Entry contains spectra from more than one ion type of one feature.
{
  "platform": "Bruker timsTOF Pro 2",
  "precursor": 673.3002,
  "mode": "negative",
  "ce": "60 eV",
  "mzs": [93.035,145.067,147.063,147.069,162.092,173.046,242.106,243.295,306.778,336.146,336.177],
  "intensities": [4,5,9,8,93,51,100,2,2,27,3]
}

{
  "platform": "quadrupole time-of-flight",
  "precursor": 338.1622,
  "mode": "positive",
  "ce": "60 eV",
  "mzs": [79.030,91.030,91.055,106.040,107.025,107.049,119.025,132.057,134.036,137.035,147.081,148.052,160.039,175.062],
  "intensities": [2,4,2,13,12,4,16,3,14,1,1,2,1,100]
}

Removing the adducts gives 337.1537 from 673.3002 as [2M-H]-; 337.1549 from 338.1622 as [M+H]+.
Give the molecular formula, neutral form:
C18H19N5O2
Interpreted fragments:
from the [M+H]+ precursor, 175.062 C8H7N4O+, 132.057 C7H6N3+, 107.049 C7H7O+, 91.030 C5H3N2+
In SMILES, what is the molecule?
Cc1nc2ccc(NC(=O)N3CCCC3c3ccc(O)cc3)cn2n1
